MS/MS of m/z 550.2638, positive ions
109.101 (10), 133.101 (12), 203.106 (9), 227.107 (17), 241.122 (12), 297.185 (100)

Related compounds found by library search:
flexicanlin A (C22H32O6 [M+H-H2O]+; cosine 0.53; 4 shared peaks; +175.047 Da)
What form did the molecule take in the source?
[M+NH4]+
Monoisotopic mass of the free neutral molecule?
532.2308
Which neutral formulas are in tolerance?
C14H30F6N10O5 (-1.0 ppm), C20H37ClF3N6O3P (-1.1 ppm), C28H36O10 (-1.6 ppm), C23H35F6N2O3P (+1.9 ppm), C21H39ClF6N2O2S (-4.7 ppm); 182 CHNOPSFCl formulas within 5 ppm
Proposed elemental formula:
C28H36O10
Chemical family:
Terpene lactones
Functional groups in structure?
carboxylic acid; ester; lactone
Identify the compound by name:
Dehydroandrographolide succinate
Top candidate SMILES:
C=C1CCC2C(C)(COC(=O)CCC(=O)O)C(OC(=O)CCC(=O)O)CCC2(C)C1C=CC1=CCOC1=O
Instrument:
Orbitrap ID-X
Collision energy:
NCE 20%
